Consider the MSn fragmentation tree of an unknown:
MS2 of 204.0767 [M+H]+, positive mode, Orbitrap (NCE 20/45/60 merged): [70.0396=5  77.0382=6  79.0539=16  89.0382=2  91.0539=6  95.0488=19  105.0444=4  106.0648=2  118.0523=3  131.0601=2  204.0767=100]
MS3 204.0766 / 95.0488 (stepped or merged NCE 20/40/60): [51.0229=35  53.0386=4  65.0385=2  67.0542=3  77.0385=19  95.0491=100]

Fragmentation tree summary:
C10H10N3O2+, minus C4H3N3O gives C6H7O+
FORMULA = C10H9N3O2
SMILES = Cc1cc(-n2cncn2)ccc1C(=O)O
